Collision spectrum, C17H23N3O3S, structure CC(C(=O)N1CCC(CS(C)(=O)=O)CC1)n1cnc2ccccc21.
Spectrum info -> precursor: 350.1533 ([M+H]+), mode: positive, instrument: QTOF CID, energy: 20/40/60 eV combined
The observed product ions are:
96.0814 26 [C6H10N+]; 110.0971 9 [C7H12N+]; 119.0610 5 [C7H7N2+]; 176.0748 18 [C7H14NO2S+]; 178.0904 13 [C7H16NO2S+]; 204.1061 22 [C9H18NO2S+]; 232.1010 6 [C10H18NO3S+]; 350.1544 100 [C17H24N3O3S+]
CCS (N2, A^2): 172.5
